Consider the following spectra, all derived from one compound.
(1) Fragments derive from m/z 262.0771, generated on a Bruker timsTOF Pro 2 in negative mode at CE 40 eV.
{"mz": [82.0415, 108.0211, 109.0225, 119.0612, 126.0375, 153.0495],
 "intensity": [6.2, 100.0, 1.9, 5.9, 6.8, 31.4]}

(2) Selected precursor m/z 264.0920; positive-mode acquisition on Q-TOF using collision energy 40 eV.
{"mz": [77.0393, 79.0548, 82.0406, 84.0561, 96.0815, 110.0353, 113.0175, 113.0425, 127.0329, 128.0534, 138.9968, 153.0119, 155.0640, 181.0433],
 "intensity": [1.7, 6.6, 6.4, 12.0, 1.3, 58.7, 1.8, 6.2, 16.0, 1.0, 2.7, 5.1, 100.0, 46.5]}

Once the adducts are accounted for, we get 263.0844 from 262.0771 as [M-H]-; 263.0847 from 264.0920 as [M+H]+.
Which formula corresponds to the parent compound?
C11H13N5OS
Assigned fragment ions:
from the [M+H]+ precursor, 181.0433 C8H9N2OS+, 155.0640 C7H11N2S+, 127.0329 C5H7N2S+, 110.0353 C4H4N3O+, 84.0561 C3H6N3+
Structural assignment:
C1CCCc2sc(NC(=O)Nc3ccn[nH]3)nc21
